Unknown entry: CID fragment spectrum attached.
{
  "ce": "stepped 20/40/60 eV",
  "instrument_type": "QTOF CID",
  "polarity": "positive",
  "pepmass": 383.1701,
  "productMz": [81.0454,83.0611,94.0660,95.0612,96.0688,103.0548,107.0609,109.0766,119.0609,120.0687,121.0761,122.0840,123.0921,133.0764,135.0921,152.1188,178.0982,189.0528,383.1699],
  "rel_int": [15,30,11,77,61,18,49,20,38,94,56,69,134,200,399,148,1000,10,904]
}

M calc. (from [M+H]+): 383.1701 - 1.0073 = 382.1628 Da
96 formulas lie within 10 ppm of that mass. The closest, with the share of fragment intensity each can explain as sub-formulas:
C15H22F4N4O3 +0.1 ppm, 100%
C14H23N8O3P -0.7 ppm, 100%
C18H21F3N4O2 +3.0 ppm, 100%
C20H22N4O4 -3.4 ppm, 100%
C16H18N10O2 +3.7 ppm, 100%
NOTE: C18H21F3N4O2 and C20H22N4O4 tie on coverage -> reporting C18H21F3N4O2 (+3.0 ppm, RDBE 9)
Formulas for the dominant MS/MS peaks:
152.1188 C8H14N3+, loss of C10H8F3NO2
135.0921 C8H11N2+, loss of C10H11F3N2O2
133.0764 C8H9N2+, loss of C10H13F3N2O2
123.0921 C7H11N2+, loss of C11H11F3N2O2
120.0687 C7H8N2+, loss of C11H14F3N2O2
These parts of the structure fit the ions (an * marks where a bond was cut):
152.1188 *N1CCC(c2nccn2C)C1
135.0921 *CCC(C*)c1nccn1C
133.0764 *CCC(C*)c1nccn1C
The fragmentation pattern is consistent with Cn1ccnc1C1CCN(C(=O)NCCc2ccccc2OC(F)(F)F)C1, formula C18H21F3N4O2.
